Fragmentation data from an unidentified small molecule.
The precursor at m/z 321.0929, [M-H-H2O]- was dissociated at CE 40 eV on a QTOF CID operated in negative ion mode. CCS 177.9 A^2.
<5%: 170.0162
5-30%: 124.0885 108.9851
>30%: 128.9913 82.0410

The [M-H-H2O]- assignment implies a neutral mass of 321.0929 + 19.0178 = 340.1107 Da.
82 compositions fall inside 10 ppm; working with C15H18ClFN4O2 (+1.5 ppm; RDBE 8).
Interpretation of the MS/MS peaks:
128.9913 C6H3ClF-, loss of C9H12N4O
124.0885 C6H10N3-, loss of C9H5ClFNO
108.9851 C6H2Cl-, loss of C9H13FN4O
82.0410 C3H4N3-, loss of C12H11ClFNO
Best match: c1cc(Cl)c(F)cc1C(CO)NC(=O)Nc1ccnn1CCC [C15H18ClFN4O2]
